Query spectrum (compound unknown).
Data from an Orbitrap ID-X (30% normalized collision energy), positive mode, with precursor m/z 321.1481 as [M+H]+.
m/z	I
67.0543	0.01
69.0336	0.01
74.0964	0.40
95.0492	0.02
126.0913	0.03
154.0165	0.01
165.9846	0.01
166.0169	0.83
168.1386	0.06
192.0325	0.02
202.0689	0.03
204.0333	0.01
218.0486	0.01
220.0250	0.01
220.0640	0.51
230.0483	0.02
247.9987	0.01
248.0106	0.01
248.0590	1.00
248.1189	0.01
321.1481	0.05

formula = C16H21ClN4O
smiles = CC(C)N(C)C(=O)C1CCN(c2ncc(C#N)cc2Cl)CC1
